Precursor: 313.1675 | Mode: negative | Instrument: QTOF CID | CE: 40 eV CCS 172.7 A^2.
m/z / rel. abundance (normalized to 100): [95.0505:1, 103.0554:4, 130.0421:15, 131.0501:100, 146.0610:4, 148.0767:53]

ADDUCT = [M-H]-
NEUTRAL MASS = 314.1743
FORMULA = C17H22N4O2
GROUPS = phenol, urea, benzene ring, pyrazole
SMILES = CC(C)Cn1cc(NC(=O)NC2CCc3c(O)cccc32)cn1
